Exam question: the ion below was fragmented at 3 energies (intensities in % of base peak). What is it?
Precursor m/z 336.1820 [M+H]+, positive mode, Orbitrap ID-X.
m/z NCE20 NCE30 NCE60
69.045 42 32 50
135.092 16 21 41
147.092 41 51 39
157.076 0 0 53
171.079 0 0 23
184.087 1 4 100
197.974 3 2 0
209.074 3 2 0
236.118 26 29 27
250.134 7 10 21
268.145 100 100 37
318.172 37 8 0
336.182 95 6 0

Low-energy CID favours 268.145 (C16H18N3O+), whereas high-energy CID favours 184.087 (C11H10N3+).
FRAGMENTS: 318.172 C19H20N5+; 268.145 C16H18N3O+; 250.134 C16H16N3+; 236.118 C15H14N3+; 184.087 C11H10N3+; 171.079 C10H9N3+; 157.076 C10H9N2+; 147.092 C9H11N2+
FORMULA: C19H21N5O
SMILES: OC(c1ncc[nH]1)C1CCN(c2cnc(-c3ccccc3)cn2)CC1
